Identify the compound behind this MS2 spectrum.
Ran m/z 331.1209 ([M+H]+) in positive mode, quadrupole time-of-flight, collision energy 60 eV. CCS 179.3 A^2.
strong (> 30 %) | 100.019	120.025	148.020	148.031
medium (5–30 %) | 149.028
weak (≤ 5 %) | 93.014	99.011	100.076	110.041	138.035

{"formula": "C16H15FN4O3", "groups": "amide, nitrile, benzene ring, morpholine, aryl fluoride", "smiles": "Cc1noc(C2C(C)OCCN2C(=O)c2ccc(F)c(C#N)c2)n1", "name": "2-fluoro-5-[(2R,3S)-2-methyl-3-(3-methyl-1,2,4-oxadiazol-5-yl)morpholine-4-carbonyl]benzonitrile"}
